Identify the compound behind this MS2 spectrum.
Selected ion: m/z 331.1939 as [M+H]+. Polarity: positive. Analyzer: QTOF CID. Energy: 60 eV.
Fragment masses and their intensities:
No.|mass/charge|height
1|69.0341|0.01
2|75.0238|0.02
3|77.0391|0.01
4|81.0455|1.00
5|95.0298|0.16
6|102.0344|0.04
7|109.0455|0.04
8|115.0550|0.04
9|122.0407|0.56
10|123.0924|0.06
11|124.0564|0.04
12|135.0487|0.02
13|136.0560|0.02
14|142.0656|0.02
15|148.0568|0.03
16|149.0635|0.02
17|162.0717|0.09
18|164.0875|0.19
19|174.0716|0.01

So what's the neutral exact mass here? 330.1856. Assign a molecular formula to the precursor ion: C18H24FN4O+. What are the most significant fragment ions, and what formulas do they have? 164.0875 C10H11FN+, 122.0407 C7H5FN+, 95.0298 C6H4F+. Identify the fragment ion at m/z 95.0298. C6H4F+. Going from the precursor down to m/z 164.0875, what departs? C8H13N3O. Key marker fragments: 109.0455 = fluorobenzyl. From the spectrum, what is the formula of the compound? C18H23FN4O. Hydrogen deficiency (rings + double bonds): 9. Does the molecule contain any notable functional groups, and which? amide; aniline nitrogen; benzene ring; pyrrolidine; pyrazole; aryl fluoride. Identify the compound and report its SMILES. CC(C)n1ccc(CNC(=O)C2CCN(c3ccccc3F)C2)n1.
